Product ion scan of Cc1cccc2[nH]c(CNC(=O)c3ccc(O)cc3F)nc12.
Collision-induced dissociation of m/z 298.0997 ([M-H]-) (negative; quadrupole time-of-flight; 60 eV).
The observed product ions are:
(91.0187 124)
(111.0255 446)
(130.0535 62)
(131.0619 999)
(136.0202 74)
(144.0695 817)
(160.0886 337)
Collision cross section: 175.2
